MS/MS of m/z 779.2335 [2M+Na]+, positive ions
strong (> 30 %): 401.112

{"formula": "C21H18N2O5", "fragments": "401.112 C21H18N2NaO5+", "instrument": "Bruker timsTOF Pro 2", "collision_energy": "40 eV", "ccs": "274.1"}
